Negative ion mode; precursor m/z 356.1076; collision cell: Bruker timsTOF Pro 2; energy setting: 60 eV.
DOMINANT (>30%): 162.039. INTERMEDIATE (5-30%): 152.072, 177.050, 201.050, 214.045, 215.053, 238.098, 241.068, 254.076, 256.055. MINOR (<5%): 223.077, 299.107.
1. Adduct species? [M-H]-
2. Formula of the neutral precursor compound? C18H19N3O3S
3. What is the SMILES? Cc1cc(C)c2nc(NC(=O)c3coc(C4CCOCC4)n3)sc2c1
4. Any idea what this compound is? N-(4,6-dimethyl-1,3-benzothiazol-2-yl)-2-(oxan-4-yl)-1,3-oxazole-4-carboxamide
